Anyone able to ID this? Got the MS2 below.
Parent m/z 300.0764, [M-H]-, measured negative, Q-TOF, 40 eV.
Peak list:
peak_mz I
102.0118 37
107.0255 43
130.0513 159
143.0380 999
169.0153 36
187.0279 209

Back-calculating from [M-H]-, 300.0764 + 1.0073 yields a neutral mass of 301.0837 Da.
Formula: C12H16ClN3O4, +2.5 ppm, RDBE 6 (one of 44 candidates at 10 ppm).
So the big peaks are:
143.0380 C6H8ClN2-, loss of C6H7NO4
130.0513 C5H8NO3-, loss of C7H7ClN2O
In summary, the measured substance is Cc1nn(CC(=O)N2CCOCC2C(=O)O)c(C)c1Cl, of composition C12H16ClN3O4.
This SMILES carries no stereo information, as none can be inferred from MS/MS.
